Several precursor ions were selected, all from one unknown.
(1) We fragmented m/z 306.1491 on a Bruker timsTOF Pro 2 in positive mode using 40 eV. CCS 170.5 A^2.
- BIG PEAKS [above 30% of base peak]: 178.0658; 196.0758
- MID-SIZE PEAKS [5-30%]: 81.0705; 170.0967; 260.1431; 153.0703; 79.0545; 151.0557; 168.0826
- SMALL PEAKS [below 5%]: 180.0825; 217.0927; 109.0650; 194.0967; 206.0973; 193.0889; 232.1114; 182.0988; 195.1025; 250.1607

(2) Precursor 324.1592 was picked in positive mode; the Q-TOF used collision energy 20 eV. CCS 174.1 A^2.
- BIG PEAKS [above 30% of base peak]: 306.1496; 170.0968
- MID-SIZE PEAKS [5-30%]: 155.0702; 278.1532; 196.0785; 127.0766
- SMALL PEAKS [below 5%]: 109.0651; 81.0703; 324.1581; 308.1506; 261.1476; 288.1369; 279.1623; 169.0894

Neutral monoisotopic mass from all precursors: 323.1524 from 306.1491 as [M+H-H2O]+, 323.1519 from 324.1592 as [M+H]+.
- Give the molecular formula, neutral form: C20H21NO3
- Annotate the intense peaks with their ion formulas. from the [M+H]+ precursor, 306.1496 C20H20NO2+, 278.1532 C19H20NO+, 170.0968 C12H12N+, 155.0702 C8H11O3+, 127.0766 C7H11O2+
- Proposed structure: O=C(O)C1CCCCC1C(=O)Nc1ccccc1-c1ccccc1
